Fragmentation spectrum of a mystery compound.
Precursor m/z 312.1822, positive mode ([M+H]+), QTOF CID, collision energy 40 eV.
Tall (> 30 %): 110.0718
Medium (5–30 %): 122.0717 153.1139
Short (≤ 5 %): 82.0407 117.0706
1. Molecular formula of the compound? C17H21N5O
2. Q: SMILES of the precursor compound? C=C(CNC(=O)N(C)Cc1nnc2n1CCC2)c1ccccc1
